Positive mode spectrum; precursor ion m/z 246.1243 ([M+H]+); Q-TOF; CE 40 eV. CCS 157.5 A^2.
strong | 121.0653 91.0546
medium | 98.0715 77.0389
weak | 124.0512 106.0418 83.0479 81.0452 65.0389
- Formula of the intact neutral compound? C13H15N3O2
- Connectivity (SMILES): COc1cccc(CC(=O)Nc2ccn(C)n2)c1
